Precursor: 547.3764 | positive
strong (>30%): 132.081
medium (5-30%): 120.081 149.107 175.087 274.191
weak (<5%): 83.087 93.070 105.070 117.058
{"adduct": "[2M+H]+", "neutral_mass": "273.1841", "formula": "C16H23N3O", "fragments": "274.191 C16H24N3O+; 149.107 C9H13N2+; 132.081 C9H10N+", "name": "1-cyclohexyl-3-[(2,3-dihydro-1H-isoindol-5-yl)methyl]urea", "smiles": "O=C(NCc1ccc2c(c1)CNC2)NC1CCCCC1", "instrument": "Bruker timsTOF Pro 2", "collision_energy": "60 eV", "ccs": "240.4"}
